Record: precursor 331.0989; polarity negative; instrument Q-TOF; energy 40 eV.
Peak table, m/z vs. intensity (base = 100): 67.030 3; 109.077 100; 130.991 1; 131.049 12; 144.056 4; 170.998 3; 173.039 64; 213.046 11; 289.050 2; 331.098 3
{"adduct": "[M-H]-", "neutral_mass": "332.1055", "precursor_ion": "C14H15N6O2S-", "formula": "C14H16N6O2S", "rdbe": "10", "groups": "aniline nitrogen, sulfonamide, benzene ring, pyrazole", "smiles": "n1c(NS(=O)(=O)c2cnn(C(C)C)c2)ncn1-c1ccccc1", "name": "N-(1-phenyl-1H-1,2,4-triazol-3-yl)-1-(propan-2-yl)-1H-pyrazole-4-sulfonamide"}
